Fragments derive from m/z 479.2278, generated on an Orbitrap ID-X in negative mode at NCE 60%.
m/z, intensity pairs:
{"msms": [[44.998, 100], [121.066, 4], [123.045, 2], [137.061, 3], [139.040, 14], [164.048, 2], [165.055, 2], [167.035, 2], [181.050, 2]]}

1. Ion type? [M+HCOO]-
2. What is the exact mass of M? 434.2305
3. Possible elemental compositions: C25H33ClF2N2 (-1.0 ppm), C24H34O7 (-2.0 ppm), C13H36ClN8O4P (+2.4 ppm), C22H34ClF3N2O (-3.6 ppm), C19H38Cl2F2N2O2 (+4.0 ppm); 55 CHNOPSFCl formulas within 5 ppm
4. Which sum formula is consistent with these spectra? C24H34O7
5. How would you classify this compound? Lipids and lipid-like molecules > Fatty Acyls > Fatty alcohols
6. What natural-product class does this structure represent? Polyketides; Linear polyketides
7. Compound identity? Verrucosidinol
8. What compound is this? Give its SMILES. COc1c(C)c(C(C)(O)C(O)C(C)=CC(C)=CC2(C)OC(C)C3(C)OC23)oc(=O)c1C
9. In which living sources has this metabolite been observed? Penicillium aurantiogriseum
